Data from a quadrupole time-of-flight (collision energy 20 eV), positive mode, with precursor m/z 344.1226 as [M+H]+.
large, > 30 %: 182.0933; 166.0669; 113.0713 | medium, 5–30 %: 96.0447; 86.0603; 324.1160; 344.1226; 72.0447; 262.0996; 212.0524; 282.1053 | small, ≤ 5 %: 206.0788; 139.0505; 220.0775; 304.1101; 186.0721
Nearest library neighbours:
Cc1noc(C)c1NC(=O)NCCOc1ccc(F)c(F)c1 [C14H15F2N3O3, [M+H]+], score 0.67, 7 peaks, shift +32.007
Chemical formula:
C15H16F3N3O3
Can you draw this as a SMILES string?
Cc1noc(C)c1NC(=O)NCCOc1ccccc1C(F)(F)F
